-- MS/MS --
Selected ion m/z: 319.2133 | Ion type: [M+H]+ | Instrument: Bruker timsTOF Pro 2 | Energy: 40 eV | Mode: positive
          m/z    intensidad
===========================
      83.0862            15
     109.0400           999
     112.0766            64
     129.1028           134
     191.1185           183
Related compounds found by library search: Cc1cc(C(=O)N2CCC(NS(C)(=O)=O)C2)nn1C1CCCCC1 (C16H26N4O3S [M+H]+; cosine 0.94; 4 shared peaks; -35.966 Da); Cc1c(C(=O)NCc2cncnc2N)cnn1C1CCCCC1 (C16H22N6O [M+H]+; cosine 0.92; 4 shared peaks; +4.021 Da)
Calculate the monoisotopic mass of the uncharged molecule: 318.2056
Give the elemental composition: C17H26N4O2
Assign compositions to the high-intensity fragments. 191.1185 C11H15N2O+; 129.1028 C6H13N2O+; 109.0400 C5H5N2O+
Structure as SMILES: Cc1c(C(=O)N2CC(C)C(C(N)=O)C2)cnn1C1CCCCC1
